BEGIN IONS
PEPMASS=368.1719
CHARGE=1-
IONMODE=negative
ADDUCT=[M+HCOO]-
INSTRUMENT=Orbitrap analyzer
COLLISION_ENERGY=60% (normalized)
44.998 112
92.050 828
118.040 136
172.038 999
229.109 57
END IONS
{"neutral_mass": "323.1746", "candidate_formulas": "C13H21F4N5 (+1.2 ppm), C18H29NS2 (-1.4 ppm), C10H22F5N5O (-2.3 ppm), C18H21N5O (-2.8 ppm); 12 CHNOPSFCl formulas within 5 ppm", "formula": "C18H21N5O", "smiles": "CC(C)CC(NC(=O)Nc1ccccc1)c1nnc2ccccn12"}
